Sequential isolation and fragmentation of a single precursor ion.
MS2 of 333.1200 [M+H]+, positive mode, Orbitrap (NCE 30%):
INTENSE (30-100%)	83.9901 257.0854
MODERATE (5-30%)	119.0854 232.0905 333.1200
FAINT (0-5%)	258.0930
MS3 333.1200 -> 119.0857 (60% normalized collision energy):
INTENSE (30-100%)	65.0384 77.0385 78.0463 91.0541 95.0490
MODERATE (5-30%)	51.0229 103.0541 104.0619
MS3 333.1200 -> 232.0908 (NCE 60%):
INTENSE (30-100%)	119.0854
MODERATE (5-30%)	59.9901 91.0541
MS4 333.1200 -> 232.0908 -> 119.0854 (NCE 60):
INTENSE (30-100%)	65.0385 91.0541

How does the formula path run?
C16H21N4S2+ -(C7H10N4S2)-> C9H11+
From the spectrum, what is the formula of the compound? C16H20N4S2
Structure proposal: CCCSCc1nnc2sc(Cc3ccc(C)c(C)c3)nn12
